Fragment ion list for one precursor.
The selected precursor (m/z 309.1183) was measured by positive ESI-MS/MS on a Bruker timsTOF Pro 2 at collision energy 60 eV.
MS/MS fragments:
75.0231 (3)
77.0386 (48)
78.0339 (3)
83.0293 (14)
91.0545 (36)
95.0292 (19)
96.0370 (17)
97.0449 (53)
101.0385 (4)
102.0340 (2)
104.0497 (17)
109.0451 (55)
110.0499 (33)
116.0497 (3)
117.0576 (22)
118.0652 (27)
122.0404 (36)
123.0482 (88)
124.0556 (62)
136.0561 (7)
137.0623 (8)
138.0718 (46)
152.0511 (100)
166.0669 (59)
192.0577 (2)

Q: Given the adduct [M+H]+, what is the neutral mass? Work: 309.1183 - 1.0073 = 308.1110 Da.
Mass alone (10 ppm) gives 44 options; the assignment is C14H17FN4OS, error +1.0 ppm, RDBE 8.
Fragment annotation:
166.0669 C9H9FNO+, loss of C5H9N3S
152.0511 C8H7FNO+, loss of C6H11N3S
138.0718 C8H9FN+, loss of C6H9N3OS
124.0556 C7H7FN+, loss of C7H11N3OS
123.0482 C7H6FN+, loss of C7H12N3OS
122.0404 C7H5FN+, loss of C7H13N3OS
109.0451 C7H6F+, loss of C7H12N4OS; fluorobenzyl
97.0449 C6H6F+, loss of C8H12N4OS
77.0386 C6H5+, loss of C8H13FN4OS; phenyl
These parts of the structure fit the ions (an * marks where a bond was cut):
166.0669 *C(=O)c1ccc(N(C)C)c(F)c1
138.0718 *c1ccc(N(C)C)c(F)c1
97.0449 *c1ccc(*)c(F)c1
Structure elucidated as c1(N(C)C)ccc(C(=O)Nc2nnc(C(C)C)s2)cc1F; its formula is C14H17FN4OS.
